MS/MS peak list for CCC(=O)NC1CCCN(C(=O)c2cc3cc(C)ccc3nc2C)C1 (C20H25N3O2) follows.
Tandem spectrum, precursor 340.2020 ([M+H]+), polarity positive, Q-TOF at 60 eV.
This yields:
**dominant (>30%)** 129.0709,156.0817 [C11H10N+]
**intermediate (5-30%)** 115.0553,116.0504,127.0553 [C10H7+],128.0630,141.0583 [C10H7N+],154.0654 [C11H8N+],158.0958 [C11H12N+],184.0760 [C12H10NO+]
**minor (<5%)** 89.0390,140.0503 [C10H6N+],143.0735 [C10H9N+],186.0923 [C12H12NO+]
Collision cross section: 182.5
